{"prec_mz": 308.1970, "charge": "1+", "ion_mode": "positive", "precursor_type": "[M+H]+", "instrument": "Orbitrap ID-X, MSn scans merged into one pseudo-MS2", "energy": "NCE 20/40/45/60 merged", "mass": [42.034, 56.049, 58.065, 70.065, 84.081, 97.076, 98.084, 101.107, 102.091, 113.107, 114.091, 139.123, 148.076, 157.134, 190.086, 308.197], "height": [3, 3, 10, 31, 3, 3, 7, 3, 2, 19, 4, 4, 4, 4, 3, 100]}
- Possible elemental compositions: C16H25N3O3 (+0.4 ppm), C14H27F2N3S (+1.1 ppm), C9H25N9OS (-1.8 ppm), C13H26FN3O4 (-3.3 ppm), C10H26N7O2P (+3.8 ppm); 7 CHNOPSFCl formulas within 5 ppm
- Molecular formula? C16H25N3O3
- Functional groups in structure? amide; alcohol; tertiary amine; benzene ring; piperazine
- Give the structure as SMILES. O(CC(O)CN1CCN(C)CC1)c1ccc(NC(C)=O)cc1
